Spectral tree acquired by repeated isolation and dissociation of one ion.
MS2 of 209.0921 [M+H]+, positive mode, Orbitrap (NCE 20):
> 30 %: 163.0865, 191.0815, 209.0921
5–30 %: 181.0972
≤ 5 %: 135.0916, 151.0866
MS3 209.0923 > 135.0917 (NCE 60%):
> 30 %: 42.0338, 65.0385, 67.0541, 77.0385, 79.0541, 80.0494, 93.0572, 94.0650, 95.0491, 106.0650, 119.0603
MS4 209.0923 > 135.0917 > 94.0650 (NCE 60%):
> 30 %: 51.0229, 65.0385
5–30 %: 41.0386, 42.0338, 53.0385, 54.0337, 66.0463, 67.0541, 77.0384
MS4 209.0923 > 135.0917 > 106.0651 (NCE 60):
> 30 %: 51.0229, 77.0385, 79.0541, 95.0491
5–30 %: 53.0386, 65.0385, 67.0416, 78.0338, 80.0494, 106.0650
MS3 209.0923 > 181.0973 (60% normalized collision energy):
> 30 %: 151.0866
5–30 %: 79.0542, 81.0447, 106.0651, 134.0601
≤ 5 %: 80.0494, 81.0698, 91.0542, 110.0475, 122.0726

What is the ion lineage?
C10H13N2O3+ -(C2H2O3)-> C8H11N2+ -(C2H3N)-> C6H8N+
C10H13N2O3+ -(C2H2O3)-> C8H11N2+ -(CH3N)-> C7H8N+
C10H13N2O3+ -(CO)-> C9H13N2O2+
FORMULA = C10H12N2O3
SMILES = OC(=O)Cn1ncc2c(c1=O)CCCC2
